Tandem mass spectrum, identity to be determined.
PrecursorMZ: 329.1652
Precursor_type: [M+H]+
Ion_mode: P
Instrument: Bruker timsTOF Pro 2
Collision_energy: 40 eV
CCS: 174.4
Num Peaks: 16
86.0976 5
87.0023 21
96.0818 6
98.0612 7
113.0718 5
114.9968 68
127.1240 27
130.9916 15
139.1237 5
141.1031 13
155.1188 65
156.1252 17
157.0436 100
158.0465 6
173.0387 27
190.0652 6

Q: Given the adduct [M+H]+, what is the neutral mass? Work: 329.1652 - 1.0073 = 328.1579 Da.
Of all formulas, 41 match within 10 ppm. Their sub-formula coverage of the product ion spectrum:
C14H24N4O3S +3.1 ppm, 94%
C12H26FN2O5P +4.8 ppm, 73%
C9H22F2N8OS -8.0 ppm, 86%
C19H24N2OS -9.2 ppm, 82%
Given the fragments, C14H24N4O3S is the most plausible formula (+3.1 ppm; RDBE 5).
Breaking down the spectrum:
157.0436 C6H9N2OS+, loss of C8H16N2O2
155.1188 C8H15N2O+, loss of C6H10N2O2S
141.1031 C7H13N2O+, loss of C7H12N2O2S
130.9916 C3H3N2O2S+, loss of C11H22N2O
127.1240 C7H15N2+, loss of C7H10N2O3S
114.9968 C3H3N2OS+, loss of C11H22N2O2
87.0023 C2H3N2S+, loss of C12H22N2O3
Each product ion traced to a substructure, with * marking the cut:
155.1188 *N1C(C)C(=O)N(C)C(C)C1C
130.9916 *n1cnc(S(*)(=O)=O)c1
Name: 1,3,5,6-tetramethyl-4-{[1-(propan-2-yl)-1H-imidazol-4-yl]sulfonyl}piperazin-2-one; Formula: C14H24N4O3S; SMILES: CC1C(C)N(S(=O)(=O)c2cn(C(C)C)cn2)C(C)C(=O)N1C
